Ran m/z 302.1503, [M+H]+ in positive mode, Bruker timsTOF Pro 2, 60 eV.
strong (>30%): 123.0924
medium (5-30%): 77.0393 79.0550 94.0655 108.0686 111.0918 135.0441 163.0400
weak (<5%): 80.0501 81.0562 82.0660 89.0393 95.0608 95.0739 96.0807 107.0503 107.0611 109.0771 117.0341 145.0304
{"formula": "C16H19N3O3", "smiles": "Cc1ccc(C(=O)NCc2c(C)nn(C)c2C)cc1C(=O)O"}
